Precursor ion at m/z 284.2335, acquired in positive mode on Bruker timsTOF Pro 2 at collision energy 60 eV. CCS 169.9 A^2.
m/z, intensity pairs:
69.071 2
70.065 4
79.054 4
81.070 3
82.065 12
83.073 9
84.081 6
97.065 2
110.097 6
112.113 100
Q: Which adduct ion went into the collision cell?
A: [M+H]+
Q: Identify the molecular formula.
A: C15H29N3O2
Q: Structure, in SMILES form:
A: CN1CCC(CN(C)C(=O)NCCC2CCCO2)CC1
